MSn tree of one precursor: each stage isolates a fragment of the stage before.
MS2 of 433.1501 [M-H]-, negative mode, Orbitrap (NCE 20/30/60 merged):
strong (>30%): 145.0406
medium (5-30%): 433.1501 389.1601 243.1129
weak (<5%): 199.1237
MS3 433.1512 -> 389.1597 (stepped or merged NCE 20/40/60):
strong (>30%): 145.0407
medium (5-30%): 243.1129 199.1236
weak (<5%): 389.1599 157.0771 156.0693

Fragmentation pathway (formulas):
C23H21N4O5- -(CO2)-> C22H21N4O3-
Question: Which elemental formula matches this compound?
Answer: C23H22N4O5
Question: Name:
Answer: Tryptoquivaline Q
Question: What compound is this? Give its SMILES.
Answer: CC1(C)NC2N(C1=O)c1ccccc1C2(O)CC(C(=O)O)n1cnc2ccccc2c1=O
